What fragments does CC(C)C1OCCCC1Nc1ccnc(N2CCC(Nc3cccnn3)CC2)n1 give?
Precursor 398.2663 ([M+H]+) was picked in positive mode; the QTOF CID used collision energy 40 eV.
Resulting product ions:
S, >30%: 303.2183, 249.1710, 177.1136 | M, 5-30%: 398.2659, 123.0670, 301.2027, 127.1119, 272.1610, 71.0497 | W, <5%: 247.1556, 162.1029, 175.0983, 179.1286, 149.0829
